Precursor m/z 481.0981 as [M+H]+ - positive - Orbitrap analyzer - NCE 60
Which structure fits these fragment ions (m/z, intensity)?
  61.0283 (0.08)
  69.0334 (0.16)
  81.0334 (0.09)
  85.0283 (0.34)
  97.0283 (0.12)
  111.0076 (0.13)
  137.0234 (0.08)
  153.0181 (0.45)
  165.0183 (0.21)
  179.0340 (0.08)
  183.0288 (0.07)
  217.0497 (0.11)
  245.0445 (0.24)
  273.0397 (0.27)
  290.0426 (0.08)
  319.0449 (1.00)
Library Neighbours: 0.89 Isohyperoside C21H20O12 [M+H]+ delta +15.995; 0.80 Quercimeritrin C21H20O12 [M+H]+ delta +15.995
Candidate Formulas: C21H20O13 (+0.9 ppm), C16H23F3O11S (-1.0 ppm), C22H22ClFN2O5S (-2.9 ppm); 241 CHNOPSFCl formulas within 5 ppm
Formula: C21H20O13
Fragments: 319.0449 C15H11O8+, 273.0397 C14H9O6+, 165.0183 C8H5O4+, 153.0181 C7H5O4+, 85.0283 C4H5O2+
Neutral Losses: C6H10O5 (an anhydrohexose) to 319.0449
Class: Flavonoids / Flavonoid glycosides
Np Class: Shikimates and Phenylpropanoids > Flavonoids > Flavonols
Name: myricetin-3-O-hexoside
Smiles: O=c1c(OC2OC(CO)C(O)C(O)C2O)c(-c2cc(O)c(O)c(O)c2)oc2cc(O)cc(O)c12
